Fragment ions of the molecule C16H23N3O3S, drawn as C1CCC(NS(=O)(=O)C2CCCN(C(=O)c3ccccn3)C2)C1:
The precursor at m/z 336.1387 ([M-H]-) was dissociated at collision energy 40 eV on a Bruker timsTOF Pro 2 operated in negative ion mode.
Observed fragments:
**S (over 30%)** 148.044,63.964,64.970
